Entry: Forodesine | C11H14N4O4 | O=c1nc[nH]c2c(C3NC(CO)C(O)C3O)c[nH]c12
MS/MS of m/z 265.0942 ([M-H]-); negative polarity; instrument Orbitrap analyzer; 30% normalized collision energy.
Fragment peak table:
strong (>30%): 176.046
medium (5-30%): 105.045 133.040 265.093
weak (<5%): 134.035 148.051 161.046
